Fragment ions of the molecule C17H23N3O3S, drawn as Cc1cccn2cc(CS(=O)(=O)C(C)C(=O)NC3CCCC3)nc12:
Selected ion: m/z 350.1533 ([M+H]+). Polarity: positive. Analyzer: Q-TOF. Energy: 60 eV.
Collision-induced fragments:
large, over 30%: 146.0843 [C9H10N2+] 145.0765 [C9H9N2+] 119.0608 [C7H7N2+]
medium, 5 to 30%: 173.1078 131.0611 [C8H7N2+] 93.0574 [C6H7N+] 92.0500 [C6H6N+]
small, up to 5%: 132.0685 [C8H8N2+] 118.0658
